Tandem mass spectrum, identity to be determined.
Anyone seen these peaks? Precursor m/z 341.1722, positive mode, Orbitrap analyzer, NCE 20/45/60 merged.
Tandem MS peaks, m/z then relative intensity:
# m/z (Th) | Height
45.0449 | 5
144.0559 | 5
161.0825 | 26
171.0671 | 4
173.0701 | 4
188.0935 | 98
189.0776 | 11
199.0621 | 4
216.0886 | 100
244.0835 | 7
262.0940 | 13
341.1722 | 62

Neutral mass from [M+H]+: 341.1722 - 1.0073 = 340.1649 Da.
Mass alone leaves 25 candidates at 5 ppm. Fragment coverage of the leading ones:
C17H20N6O2 +0.4 ppm, 95%
C14H21FN6O3 -2.9 ppm, 54%
C12H21ClN10 +3.0 ppm, 91%
C15H25N4O3P -4.4 ppm, 56%
Unlike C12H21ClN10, C17H20N6O2 can explain m/z 244.0835, namely as C11H10N5O2+.
Going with C17H20N6O2 here - most fragments fit it, +0.4 ppm off, RDBE 11.
Which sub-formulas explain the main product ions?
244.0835 C11H10N5O2+, loss of C6H11N
216.0886 C10H10N5O+, loss of C7H11NO
199.0621 C10H7N4O+, loss of C7H14N2O
188.0935 C9H10N5+, loss of C8H11NO2
171.0671 C9H7N4+, loss of C8H14N2O2
144.0559 C8H6N3+, loss of C9H15N3O2
Explained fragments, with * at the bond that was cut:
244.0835 *C(=O)c1c(C)cc(Nc2cc(N)ncn2)c(=O)n1*
216.0886 *c1c(C)cc(Nc2cc(N)ncn2)c(=O)n1*
Everything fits Tomivosertib, C17H20N6O2, SMILES C1(=O)NC2(CCCCC2)n2c1c(C)cc(Nc1cc(N)ncn1)c2=O.
